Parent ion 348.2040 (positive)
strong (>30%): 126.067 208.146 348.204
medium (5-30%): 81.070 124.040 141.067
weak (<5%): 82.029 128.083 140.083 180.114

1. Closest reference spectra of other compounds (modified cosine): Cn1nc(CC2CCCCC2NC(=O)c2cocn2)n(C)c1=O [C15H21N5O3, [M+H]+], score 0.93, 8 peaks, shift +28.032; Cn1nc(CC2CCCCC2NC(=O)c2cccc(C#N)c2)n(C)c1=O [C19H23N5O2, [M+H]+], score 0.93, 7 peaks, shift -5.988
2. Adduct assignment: [M+H]+
3. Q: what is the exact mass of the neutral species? 347.1957
4. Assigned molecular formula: C17H25N5O3
5. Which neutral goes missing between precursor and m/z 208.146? C6H8N2O2
6. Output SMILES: Cc1nc(C(=O)NC2CCCCC2Cc2nn(C)c(=O)n2C)c(C)o1
7. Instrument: Bruker timsTOF Pro 2
8. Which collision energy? 20/40/60 eV combined
9. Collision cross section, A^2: 186.8
